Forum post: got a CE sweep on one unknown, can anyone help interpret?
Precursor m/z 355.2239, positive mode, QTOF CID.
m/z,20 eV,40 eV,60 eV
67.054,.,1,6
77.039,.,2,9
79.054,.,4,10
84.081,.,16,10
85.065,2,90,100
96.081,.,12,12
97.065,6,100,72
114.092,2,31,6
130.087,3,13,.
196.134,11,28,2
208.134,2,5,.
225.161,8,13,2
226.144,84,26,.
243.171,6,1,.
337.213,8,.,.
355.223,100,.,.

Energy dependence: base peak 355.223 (C18H31N2O5+) at low CE -> 85.065 (C5H9O+) at high CE.
1. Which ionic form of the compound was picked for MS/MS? [M+H]+
2. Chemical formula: C18H30N2O5
3. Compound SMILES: O=C(NCC1(NC(=O)C2CCCCO2)CCOCC1)C1CCCCO1
4. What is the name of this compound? N-(4-{[(oxan-2-yl)formamido]methyl}oxan-4-yl)oxane-2-carboxamide
